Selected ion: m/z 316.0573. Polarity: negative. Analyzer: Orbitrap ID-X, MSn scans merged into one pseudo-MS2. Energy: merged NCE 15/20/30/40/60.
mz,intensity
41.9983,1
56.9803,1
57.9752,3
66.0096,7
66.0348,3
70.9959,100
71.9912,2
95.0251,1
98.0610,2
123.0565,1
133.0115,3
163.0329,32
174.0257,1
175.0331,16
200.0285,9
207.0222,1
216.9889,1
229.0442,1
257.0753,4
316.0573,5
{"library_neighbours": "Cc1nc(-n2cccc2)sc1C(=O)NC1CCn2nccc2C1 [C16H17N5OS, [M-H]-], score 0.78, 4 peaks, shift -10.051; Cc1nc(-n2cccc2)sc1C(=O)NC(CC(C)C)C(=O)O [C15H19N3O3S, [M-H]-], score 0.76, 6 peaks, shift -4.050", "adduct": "[M-H]-", "candidate_formulas": "C14H11N3O6 (-0.7 ppm), C10H15F4N3S2 (+0.7 ppm), C15H15N3OS2 (-3.4 ppm), C15H12FN3O2S (+3.6 ppm), C11H12FN3O7 (-4.3 ppm); 31 CHNOPSFCl formulas within 5 ppm", "formula": "C15H15N3OS2", "rdbe": "10", "smiles": "Cc1nc(-n2cccc2)sc1C(=O)NCCc1ccsc1"}
